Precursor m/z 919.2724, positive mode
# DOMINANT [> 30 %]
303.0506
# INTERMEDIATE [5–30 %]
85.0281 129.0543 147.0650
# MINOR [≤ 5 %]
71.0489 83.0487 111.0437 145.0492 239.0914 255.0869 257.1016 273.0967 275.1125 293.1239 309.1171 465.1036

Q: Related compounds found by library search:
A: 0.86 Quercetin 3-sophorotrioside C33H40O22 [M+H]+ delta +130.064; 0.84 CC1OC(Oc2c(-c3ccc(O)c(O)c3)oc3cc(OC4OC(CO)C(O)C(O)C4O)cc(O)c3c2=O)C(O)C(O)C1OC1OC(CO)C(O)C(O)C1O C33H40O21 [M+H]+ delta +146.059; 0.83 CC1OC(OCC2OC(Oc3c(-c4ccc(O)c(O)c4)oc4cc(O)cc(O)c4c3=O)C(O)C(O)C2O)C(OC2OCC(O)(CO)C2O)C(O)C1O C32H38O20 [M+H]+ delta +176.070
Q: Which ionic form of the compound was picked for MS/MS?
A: [M+H]+
Q: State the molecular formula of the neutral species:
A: C39H50O25
Q: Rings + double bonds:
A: 15
Q: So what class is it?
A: Flavonoids / Flavonoid glycosides
Q: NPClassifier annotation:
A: Shikimates and Phenylpropanoids > Flavonoids > Flavonols
Q: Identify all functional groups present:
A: phenol, alcohol, glycoside, benzene ring
Q: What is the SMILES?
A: c1cc(O)c(O)cc1-c1oc2cc(O)cc(O)c2c(=O)c1OC1OC(COC2OC(C)C(O)C(O)C2O)C(O)C(O)C1OC1OC(C)C(O)C(OC2OC(CO)C(O)C(O)C2O)C1O
Q: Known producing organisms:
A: Monteverdia aquifolia
Q: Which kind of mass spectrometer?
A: Orbitrap ID-X
Q: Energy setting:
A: 20% (normalized)
